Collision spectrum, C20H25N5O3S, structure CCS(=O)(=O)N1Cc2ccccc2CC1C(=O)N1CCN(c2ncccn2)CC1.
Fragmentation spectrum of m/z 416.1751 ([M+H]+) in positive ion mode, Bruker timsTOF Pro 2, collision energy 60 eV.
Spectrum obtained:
<peaks>
130.0658 = 1000
132.0814 = 476
122.0718 = 103
158.0972 = 78
105.0702 = 42
117.0581 = 41
103.0549 = 39
115.0549 = 31
</peaks>
